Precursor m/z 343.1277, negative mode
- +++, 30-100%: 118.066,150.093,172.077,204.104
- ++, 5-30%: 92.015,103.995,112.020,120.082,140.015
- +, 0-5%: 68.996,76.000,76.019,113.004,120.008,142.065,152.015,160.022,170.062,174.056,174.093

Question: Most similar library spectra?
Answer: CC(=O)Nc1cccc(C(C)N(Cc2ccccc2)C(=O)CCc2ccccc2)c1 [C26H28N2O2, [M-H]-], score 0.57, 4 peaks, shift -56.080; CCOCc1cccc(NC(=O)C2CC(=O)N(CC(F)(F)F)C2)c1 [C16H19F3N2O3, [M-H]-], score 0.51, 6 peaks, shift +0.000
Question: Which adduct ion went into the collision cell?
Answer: [M-H]-
Question: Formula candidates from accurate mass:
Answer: C16H19F3N2O3 (+0.6 ppm), C22H20N2S (+0.7 ppm), C11H23ClF2N6S (-3.4 ppm), C13H28O6S2 (+6.5 ppm), C15H27Cl2FO3 (+8.3 ppm); 71 CHNOPSFCl formulas within 10 ppm
Question: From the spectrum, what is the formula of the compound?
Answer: C16H19F3N2O3
Question: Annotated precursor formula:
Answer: C16H18F3N2O3-
Question: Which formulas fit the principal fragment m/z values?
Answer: 172.077 C11H10NO-; 150.093 C9H12NO-; 120.082 C8H10N-; 118.066 C8H8N-; 112.020 C5H3FNO-
Question: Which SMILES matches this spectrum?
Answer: COC(C)c1cccc(NC(=O)C2CC(=O)N(CC(F)(F)F)C2)c1
Question: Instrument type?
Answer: Bruker timsTOF Pro 2
Question: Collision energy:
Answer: 60 eV
Question: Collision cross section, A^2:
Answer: 184.8
